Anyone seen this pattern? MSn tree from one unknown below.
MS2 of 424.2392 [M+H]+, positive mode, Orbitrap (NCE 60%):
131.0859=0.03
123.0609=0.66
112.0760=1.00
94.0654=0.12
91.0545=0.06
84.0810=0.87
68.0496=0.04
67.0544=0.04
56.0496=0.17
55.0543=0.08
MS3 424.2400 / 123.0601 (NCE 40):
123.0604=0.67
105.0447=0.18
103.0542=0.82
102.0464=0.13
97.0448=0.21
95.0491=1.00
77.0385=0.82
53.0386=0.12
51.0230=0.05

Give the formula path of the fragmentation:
C25H31FN3O2+, minus C17H23N3O2 gives C8H8F+
Which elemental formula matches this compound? C25H30FN3O2. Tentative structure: Cc1ccc(CNC(=O)C2CCN(C(=O)NC3CC(c4ccccc4)C3)CC2)cc1F.
